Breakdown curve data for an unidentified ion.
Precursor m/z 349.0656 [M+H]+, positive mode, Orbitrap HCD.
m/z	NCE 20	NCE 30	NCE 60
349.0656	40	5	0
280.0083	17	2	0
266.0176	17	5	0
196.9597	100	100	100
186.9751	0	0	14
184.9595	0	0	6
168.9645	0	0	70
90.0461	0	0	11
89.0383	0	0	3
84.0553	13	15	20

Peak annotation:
266.0176 C12H13BrNO+, 196.9597 C8H6BrO+, 168.9645 C7H6Br+, 90.0461 C7H6+, 84.0553 C3H6N3+
State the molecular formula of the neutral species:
C15H17BrN4O
Translate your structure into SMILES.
Cc1ccc(Br)cc1C(=O)N1CCCC1c1nncn1C
